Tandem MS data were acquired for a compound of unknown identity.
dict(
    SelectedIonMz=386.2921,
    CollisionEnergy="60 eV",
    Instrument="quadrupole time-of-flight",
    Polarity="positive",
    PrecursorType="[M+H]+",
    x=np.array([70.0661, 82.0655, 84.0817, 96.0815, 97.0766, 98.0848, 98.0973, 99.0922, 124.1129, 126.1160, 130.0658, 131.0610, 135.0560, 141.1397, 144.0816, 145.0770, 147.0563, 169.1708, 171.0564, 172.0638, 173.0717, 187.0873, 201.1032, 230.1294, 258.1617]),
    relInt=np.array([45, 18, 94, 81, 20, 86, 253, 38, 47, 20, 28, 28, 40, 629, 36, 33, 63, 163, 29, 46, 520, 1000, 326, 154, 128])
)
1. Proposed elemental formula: C22H35N5O
2. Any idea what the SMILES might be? C1CC(n2c(=O)[nH]c3ccccc32)CCN1CCCN1CCN(C(C)C)CC1
3. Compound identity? 1-(1-{3-[4-(propan-2-yl)piperazin-1-yl]propyl}piperidin-4-yl)-2,3-dihydro-1H-1,3-benzodiazol-2-one
